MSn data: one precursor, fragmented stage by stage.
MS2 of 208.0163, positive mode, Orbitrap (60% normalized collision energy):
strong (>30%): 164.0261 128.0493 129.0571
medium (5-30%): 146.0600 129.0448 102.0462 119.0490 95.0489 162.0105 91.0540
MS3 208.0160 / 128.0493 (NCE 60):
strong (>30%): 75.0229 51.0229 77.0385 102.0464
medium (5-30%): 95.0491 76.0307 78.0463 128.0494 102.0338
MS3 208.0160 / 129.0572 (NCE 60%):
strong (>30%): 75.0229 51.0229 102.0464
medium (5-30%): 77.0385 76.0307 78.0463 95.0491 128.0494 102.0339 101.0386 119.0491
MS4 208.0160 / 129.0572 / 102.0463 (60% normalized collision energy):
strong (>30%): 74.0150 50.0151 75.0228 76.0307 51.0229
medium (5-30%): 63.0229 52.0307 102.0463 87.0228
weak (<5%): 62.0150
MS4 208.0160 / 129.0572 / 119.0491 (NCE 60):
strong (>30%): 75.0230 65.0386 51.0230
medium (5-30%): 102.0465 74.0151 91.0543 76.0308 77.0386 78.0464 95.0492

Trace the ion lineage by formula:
C10H7ClNO2+, minus CHClO2 gives C9H6N+
C10H7ClNO2+, minus CClO2 gives C9H7N+, minus CHN gives C8H6+
{"adduct": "[M+H]+", "formula": "C10H6ClNO2", "smiles": "O=C(O)c1ccc2ncccc2c1Cl", "name": "5-Chloroquinoline-6-carboxylic acid"}
